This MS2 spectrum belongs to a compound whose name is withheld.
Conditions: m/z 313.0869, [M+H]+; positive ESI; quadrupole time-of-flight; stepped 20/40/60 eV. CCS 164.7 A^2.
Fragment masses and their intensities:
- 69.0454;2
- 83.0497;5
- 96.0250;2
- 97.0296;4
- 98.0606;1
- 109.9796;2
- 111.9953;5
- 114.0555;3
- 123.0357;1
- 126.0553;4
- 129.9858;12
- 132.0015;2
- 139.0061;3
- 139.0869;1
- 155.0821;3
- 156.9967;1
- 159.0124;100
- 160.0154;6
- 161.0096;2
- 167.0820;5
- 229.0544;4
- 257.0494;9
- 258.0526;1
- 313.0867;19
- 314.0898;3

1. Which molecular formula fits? C13H14ClFN4O2
2. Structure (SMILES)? C1COC(c2nc(C)no2)C1CNc1ncc(Cl)cc1F
3. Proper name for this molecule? 5-chloro-3-fluoro-N-{[(2S,3S)-2-(3-methyl-1,2,4-oxadiazol-5-yl)oxolan-3-yl]methyl}pyridin-2-amine
